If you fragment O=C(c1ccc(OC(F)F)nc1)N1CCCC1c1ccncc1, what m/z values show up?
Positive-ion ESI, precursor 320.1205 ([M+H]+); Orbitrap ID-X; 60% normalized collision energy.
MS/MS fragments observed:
80.0493 79 C5H6N+
94.0650 12 C6H8N+
122.0235 100 C6H4NO2+
130.0650 27 C9H8N+
132.0807 18 C9H10N+
147.0916 6 C9H11N2+
172.0205 30 C7H4F2NO2+
175.0867 5 C10H11N2O+
